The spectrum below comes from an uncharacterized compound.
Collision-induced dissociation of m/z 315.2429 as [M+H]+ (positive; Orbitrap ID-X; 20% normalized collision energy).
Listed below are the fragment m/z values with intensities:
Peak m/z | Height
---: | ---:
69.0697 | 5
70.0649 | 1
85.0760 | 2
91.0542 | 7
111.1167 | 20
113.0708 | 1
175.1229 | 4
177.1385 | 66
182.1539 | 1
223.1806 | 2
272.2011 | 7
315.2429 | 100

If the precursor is [M+H]+, then M = 315.2429 - 1.0073 = 314.2356 Da.
Candidates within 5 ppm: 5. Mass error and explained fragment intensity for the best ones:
C20H30N2O -0.6 ppm, 100%
C10H28F2N8O +0.7 ppm, 59%
C17H31FN2O2 -4.2 ppm, 27%
C13H27FN8 +4.3 ppm, 87%
For C20H30N2O, m/z 272.2011 corresponds to C18H26NO+; C13H27FN8 offers no such fragment.
Best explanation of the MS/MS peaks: C20H30N2O (-0.6 ppm, RDBE 7).
So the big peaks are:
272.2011 C18H26NO+, loss of C2H5N
177.1385 C11H17N2+, loss of C9H14O
111.1167 C8H15+, loss of C12H16N2O
91.0542 C7H7+, loss of C13H24N2O; benzyl/tropylium
69.0697 C5H9+, loss of C15H22N2O
Cleavage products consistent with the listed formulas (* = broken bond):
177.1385 *N1CCN(Cc2ccccc2)CC1
111.1167 *C1CCC(CC)CC1
91.0542 *Cc1ccccc1
The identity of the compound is C(C)C1CCC(C(=O)N2CCN(Cc3ccccc3)CC2)CC1, formula C20H30N2O.
